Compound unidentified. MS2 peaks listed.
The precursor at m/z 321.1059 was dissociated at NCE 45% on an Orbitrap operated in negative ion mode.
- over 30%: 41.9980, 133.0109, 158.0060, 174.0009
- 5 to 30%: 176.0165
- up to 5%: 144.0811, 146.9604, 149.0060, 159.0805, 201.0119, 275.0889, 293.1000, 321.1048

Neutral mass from [M-H]-: 321.1059 + 1.0073 = 322.1132 Da.
Formula: C19H18N2OS, -2.5 ppm, RDBE 12 (one of 32 candidates at 5 ppm).
Fragment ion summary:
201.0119 C10H5N2OS-, loss of C9H12
176.0165 C9H6NOS-, loss of C10H11N
174.0009 C9H4NOS-, loss of C10H13N
158.0060 C9H4NS-, loss of C10H13NO
144.0811 C10H10N-, loss of C9H7NOS
133.0109 C8H5S-, loss of C11H12N2O
41.9980 CNO-, loss of C18H17NS; cyanate
Annotation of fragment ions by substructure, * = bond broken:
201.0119 *C=NNC(=O)c1csc2ccccc12
176.0165 *NC(=O)c1csc2ccccc12
174.0009 *NC(=O)c1csc2ccccc12
144.0811 *N=Cc1c(C)cc(C)cc1C
The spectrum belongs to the C19H18N2OS compound Cc1cc(C)c(C=NNC(=O)c2csc3ccccc23)c(C)c1.
